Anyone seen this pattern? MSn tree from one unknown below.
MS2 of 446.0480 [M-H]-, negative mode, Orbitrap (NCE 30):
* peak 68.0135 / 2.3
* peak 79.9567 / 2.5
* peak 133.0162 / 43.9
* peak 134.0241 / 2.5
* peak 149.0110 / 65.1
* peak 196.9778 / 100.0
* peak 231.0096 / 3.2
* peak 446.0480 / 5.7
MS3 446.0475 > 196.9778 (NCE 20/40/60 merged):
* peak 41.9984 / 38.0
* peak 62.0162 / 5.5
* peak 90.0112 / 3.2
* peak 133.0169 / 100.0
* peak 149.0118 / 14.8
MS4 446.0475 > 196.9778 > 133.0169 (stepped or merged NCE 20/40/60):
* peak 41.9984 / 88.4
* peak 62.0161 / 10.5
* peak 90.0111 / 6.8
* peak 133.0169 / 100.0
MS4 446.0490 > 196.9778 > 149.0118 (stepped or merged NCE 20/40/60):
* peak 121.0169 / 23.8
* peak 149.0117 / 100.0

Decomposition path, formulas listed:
C19H16N3O6S2- -(C12H13N2O2S)-> C7H3NO4S- -(O2S)-> C7H3NO2-
C19H16N3O6S2- -(C12H13N2O2S)-> C7H3NO4S- -(OS)-> C7H3NO3-
Formula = C19H17N3O6S2
Smiles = COc1ccc(CN(c2nccs2)S(=O)(=O)c2ccc3[nH]c(=O)oc3c2)c(OC)c1
